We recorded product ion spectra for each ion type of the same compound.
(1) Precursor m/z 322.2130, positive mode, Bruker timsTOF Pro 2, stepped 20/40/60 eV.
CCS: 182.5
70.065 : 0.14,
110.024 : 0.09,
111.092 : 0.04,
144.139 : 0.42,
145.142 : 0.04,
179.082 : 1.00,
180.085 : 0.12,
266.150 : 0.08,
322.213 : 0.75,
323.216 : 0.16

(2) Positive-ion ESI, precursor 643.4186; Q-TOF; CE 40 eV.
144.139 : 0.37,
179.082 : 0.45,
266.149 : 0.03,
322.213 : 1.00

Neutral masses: 321.2057 from 322.2130 as [M+H]+; 321.2057 from 643.4186 as [2M+H]+.
Question: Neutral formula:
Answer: C17H27N3O3
Question: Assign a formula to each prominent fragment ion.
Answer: from the [2M+H]+ precursor, 322.213 C17H28N3O3+; 179.082 C9H11N2O2+; 144.139 C8H18NO+
Question: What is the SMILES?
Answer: Cc1nc(C(C)C)[nH]c(=O)c1C(=O)N1CCC(OCC(C)C)C1
